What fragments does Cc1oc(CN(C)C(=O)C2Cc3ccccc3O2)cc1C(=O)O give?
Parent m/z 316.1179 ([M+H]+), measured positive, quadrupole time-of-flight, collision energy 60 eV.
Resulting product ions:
strong (>30%): 121.0293 [C7H5O2+]
medium (5-30%): 79.0189 [C5H3O+] 91.0549 [C7H7+] 93.0341 [C6H5O+] 139.0394 [C7H7O3+]
weak (<5%): 119.0499 [C8H7O+]
